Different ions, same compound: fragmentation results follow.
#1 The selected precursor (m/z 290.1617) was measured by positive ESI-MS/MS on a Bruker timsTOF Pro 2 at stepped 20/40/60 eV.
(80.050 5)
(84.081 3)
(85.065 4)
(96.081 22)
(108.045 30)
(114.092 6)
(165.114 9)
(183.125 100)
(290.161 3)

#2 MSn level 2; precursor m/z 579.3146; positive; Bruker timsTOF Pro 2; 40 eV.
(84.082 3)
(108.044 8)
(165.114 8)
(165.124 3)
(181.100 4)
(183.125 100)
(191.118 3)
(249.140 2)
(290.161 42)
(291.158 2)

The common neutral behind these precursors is 289.1544 from 290.1617 as [M+H]+, 289.1537 from 579.3146 as [2M+H]+.
1. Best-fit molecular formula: C14H19N5O2
2. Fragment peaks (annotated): from the [2M+H]+ precursor, 290.161 C14H20N5O2+; 191.118 C11H15N2O+; 183.125 C8H15N4O+; 165.114 C8H13N4+; 108.044 C6H6NO+
3. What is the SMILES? Cc1cc[nH]c1C(=O)N1CCCC(O)(Cn2ccnn2)C1
